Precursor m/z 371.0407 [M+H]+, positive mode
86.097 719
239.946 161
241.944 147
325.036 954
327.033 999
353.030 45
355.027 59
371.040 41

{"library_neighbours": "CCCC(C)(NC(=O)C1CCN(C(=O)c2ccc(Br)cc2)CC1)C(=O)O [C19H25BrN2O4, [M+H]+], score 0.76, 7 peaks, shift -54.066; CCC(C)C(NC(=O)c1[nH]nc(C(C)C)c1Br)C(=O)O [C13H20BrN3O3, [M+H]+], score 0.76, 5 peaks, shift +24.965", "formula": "C15H16BrFN2O3", "rdbe": "8", "groups": "carboxylic acid, amide, benzene ring, indole, aryl fluoride, aryl bromide", "smiles": "CC(C)(C)C(NC(=O)c1cc2c(F)cc(Br)cc2[nH]1)C(=O)O", "instrument": "Bruker timsTOF Pro 2", "collision_energy": "20 eV", "ccs": "178.7"}
